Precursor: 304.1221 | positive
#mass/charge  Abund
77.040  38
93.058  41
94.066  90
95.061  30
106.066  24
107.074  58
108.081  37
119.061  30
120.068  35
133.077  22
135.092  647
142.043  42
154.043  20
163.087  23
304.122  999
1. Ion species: [M+H]+
2. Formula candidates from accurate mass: C10H22FNO6S (-1.2 ppm), C16H18ClN3O (+3.2 ppm), C17H13N5O (+9.3 ppm); 35 CHNOPSFCl formulas within 10 ppm
3. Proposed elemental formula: C16H18ClN3O
4. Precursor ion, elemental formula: C16H19ClN3O+
5. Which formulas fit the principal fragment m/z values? 142.043 C7H9ClN+, 135.092 C8H11N2+, 107.074 C7H9N+, 94.066 C6H8N+, 93.058 C6H7N+
6. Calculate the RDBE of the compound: 9
7. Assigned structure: Cc1ccc(NC(=O)C2CCc3cnn(C)c3C2)cc1Cl
8. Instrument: Bruker timsTOF Pro 2
9. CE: 20/40/60 eV combined
10. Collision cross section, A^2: 178.3
